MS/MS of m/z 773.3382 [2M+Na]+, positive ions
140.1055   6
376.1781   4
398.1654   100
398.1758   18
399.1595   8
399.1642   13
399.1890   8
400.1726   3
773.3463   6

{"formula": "C20H23F2N3O2", "smiles": "Fc1ccc(C2(c3nc(C4CN5CCCCC5CO4)no3)CCC2)c(F)c1", "instrument": "Bruker timsTOF Pro 2", "collision_energy": "20/40/60 eV combined", "ccs": "264.1"}
